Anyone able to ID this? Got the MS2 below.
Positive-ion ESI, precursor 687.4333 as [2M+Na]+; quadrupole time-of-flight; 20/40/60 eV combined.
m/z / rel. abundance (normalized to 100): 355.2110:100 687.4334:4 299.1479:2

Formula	C18H28N4O2
Groups	amide, pyrazole
Smiles	Cc1noc(C)c1CN(C)C(=O)c1cc(C(C)C)n(C(C)(C)C)n1
